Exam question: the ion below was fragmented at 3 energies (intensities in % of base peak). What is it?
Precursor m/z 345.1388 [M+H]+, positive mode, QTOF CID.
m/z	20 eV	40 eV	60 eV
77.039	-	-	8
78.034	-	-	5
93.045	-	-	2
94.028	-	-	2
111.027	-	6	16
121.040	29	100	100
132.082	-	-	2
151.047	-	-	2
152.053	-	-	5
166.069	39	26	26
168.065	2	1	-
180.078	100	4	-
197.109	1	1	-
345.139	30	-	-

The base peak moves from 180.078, C8H10N3O2+, at the lowest energy to 121.040, C6H5N2O+, at the highest.
{"fragments": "180.078 C8H10N3O2+; 166.069 C9H12NS+; 121.040 C6H5N2O+; 111.027 C6H7S+", "formula": "C17H20N4O2S", "smiles": "CCc1nc2c(s1)C(N(C)C(=O)C(=O)Nc1cccnc1)CCC2", "name": "N-(2-ethyl-4,5,6,7-tetrahydro-1,3-benzothiazol-7-yl)-N-methyl-N'-(pyridin-3-yl)ethanediamide"}
